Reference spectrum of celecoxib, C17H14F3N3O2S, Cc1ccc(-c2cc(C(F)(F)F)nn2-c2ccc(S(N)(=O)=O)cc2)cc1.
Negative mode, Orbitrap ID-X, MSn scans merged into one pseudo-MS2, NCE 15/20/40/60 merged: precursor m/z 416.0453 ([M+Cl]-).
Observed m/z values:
- High, over 30%: 380.067 [C17H13F3N3O2S-]
- Mid, 5 to 30%: 316.105	296.099	276.093	68.995 [CF3-]
- Low, up to 5%: 247.111	225.064 [C11H8F3N2-]	179.042	159.036	79.981 [H2NO2S-]
